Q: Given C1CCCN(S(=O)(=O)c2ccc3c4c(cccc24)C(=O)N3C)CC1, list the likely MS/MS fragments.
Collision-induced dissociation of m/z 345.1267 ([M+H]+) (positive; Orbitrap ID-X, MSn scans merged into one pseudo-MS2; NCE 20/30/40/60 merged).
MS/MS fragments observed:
* 98.0961 | 20 C6H12N+
* 113.0383 | 16
* 115.0541 | 55
* 127.0540 | 9 C10H7+
* 142.0650 | 16 C10H8N+
* 145.0646 | 10
* 155.0601 | 16
* 170.0599 | 17 C11H8NO+
* 182.0599 | 59 C12H8NO+
* 186.0548 | 27
* 198.0549 | 100
* 200.0706 | 26
* 218.0635 | 10 C12H12NOS+
* 246.0220 | 83 C12H8NO3S+
* 246.0578 | 10 C13H12NO2S+
* 345.1249 | 19 C18H21N2O3S+
